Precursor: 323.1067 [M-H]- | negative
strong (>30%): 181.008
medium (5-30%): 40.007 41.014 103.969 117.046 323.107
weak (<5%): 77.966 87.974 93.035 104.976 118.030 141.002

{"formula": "C15H20N2O4S", "smiles": "CC(C)(C)CC(CC(=O)O)NS(=O)(=O)c1ccccc1C#N", "instrument": "Orbitrap ID-X, MSn scans merged into one pseudo-MS2", "collision_energy": "NCE 20/40/45/60 merged"}
